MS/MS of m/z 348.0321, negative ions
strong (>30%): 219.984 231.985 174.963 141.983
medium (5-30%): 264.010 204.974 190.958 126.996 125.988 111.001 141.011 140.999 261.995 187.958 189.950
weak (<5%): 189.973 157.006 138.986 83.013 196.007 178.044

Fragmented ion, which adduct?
[M-H]-
Formula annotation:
C13H16ClNO6S
List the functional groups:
carboxylic acid; methoxy; sulfonamide; benzene ring; morpholine; aryl chloride
Structure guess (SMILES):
COc1cc(Cl)ccc1S(=O)(=O)N1CCOC(CC(=O)O)C1
Which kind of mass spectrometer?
Bruker timsTOF Pro 2
Collision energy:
40 eV
Collision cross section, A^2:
174.2
